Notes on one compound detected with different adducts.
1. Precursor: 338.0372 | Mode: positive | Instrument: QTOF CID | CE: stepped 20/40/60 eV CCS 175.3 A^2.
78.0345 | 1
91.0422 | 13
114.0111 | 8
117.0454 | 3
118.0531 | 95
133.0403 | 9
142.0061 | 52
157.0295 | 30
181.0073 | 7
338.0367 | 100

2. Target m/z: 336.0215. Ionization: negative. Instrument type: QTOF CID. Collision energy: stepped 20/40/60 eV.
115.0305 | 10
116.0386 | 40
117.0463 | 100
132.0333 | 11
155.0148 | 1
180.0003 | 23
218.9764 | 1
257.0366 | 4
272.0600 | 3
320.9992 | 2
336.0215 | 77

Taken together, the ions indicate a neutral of 337.0299 from 338.0372 as [M+H]+, 337.0288 from 336.0215 as [M-H]-.
Question: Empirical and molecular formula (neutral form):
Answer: C14H12ClN3O3S
Question: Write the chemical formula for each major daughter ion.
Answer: from the [M-H]- precursor, 117.0463 C7H5N2-; 116.0386 C7H4N2-; 115.0305 C7H3N2-
Question: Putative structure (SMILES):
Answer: COc1ccc(NS(=O)(=O)c2c[nH]c3ncccc23)cc1Cl
